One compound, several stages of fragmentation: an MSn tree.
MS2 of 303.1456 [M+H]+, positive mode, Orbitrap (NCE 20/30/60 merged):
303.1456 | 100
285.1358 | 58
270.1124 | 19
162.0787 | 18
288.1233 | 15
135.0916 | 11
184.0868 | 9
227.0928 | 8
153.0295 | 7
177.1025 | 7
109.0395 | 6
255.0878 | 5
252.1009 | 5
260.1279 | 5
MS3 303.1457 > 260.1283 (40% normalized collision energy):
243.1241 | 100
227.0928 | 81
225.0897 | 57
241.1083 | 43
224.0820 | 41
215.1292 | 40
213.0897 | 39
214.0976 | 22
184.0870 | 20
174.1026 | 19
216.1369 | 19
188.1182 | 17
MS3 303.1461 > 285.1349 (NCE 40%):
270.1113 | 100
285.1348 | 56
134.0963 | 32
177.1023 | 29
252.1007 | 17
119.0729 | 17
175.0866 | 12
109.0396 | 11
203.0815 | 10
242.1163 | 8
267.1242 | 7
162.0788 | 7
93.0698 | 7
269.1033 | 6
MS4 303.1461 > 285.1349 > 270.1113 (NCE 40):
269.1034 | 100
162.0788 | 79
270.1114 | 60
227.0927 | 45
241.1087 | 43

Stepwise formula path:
C15H19N4O3+ -(H2O)-> C15H17N4O2+ -(CH3)-> C14H14N4O2+
{"formula": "C15H18N4O3", "smiles": "Cc1c(NC(=O)c2c(C(=O)O)cnn2C)cccc1N(C)C"}
